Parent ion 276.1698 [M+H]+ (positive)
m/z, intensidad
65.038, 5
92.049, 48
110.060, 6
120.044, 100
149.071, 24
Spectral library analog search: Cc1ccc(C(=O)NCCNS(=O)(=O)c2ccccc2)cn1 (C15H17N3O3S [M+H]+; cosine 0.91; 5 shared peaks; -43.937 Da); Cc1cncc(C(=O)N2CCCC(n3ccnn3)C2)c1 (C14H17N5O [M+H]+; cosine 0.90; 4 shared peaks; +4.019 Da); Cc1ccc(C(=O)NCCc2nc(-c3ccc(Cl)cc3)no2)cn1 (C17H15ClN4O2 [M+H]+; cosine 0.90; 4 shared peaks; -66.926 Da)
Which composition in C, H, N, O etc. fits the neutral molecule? C15H21N3O2
Write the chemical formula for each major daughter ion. 149.071 C8H9N2O+, 120.044 C7H6NO+, 92.049 C6H6N+
Please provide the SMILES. Cc1ncccc1C(=O)NCC(=O)NC1CCCCC1
Which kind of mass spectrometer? Orbitrap ID-X
Energy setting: 60% (normalized)
